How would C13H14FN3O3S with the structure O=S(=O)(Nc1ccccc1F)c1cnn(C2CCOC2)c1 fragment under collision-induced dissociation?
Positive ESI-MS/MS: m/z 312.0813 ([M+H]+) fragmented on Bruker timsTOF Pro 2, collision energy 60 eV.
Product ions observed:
# LARGE, over 30%
111.0480
# MEDIUM, 5 to 30%
81.0448 [C4H5N2+]	83.0276	91.0436	107.0610	109.0103	109.0461 [C7H6F+]	138.0794	151.0790
CCS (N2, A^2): 167.0
